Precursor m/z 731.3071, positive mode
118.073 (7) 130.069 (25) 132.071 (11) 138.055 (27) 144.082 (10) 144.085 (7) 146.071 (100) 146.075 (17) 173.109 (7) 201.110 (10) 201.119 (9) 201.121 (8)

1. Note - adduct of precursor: [2M+H]+
2. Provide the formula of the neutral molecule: C19H19N5O3
3. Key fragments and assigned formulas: 146.071 C8H8N3+, 138.055 C7H8NO2+
4. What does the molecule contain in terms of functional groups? amide, benzene ring, furan
5. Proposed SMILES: CC(NC(=O)c1ccoc1)C(=O)N1CC(n2cc(-c3ccccc3)nn2)C1
6. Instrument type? Bruker timsTOF Pro 2
7. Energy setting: 60 eV
8. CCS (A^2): 263.5
